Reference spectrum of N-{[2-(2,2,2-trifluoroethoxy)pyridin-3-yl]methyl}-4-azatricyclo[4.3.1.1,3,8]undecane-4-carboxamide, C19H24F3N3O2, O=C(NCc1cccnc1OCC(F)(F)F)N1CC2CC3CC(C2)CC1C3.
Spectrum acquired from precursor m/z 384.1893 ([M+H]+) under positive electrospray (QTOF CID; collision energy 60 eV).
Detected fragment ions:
#ProductMz	norm. int.	Ion
67.0546	22
77.0389	29	C6H5+
79.0548	59	C6H7+
81.0703	22	C6H9+
91.0548	35
92.0503	88
93.0706	100
107.0865	57
110.0408	14
121.1023	14
135.1179	98
150.1288	25
152.1446	38	C10H18N+
162.0537	23	C7H7F3N+
178.1236	18
190.0480	69	C8H7F3NO+
